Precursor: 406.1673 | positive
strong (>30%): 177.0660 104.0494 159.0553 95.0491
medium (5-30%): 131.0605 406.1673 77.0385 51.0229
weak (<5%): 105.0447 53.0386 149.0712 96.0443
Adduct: [M+H]+
Formula: C22H20FN5O2
Fragments: 159.0553 C9H7N2O+; 131.0605 C8H7N2+; 95.0491 C6H7O+
Diagnostic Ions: 77.0385 = phenyl
Groups: amide; benzene ring; piperidine; pyrazole; aryl fluoride
Smiles: Cc1cc(C(=O)N2CCCC(c3nc(-c4cccc(F)c4)no3)C2)c2[nH]ncc2c1
Instrument: Orbitrap ID-X, MSn scans merged into one pseudo-MS2
Collision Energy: stepped or merged NCE 15/20/40/60
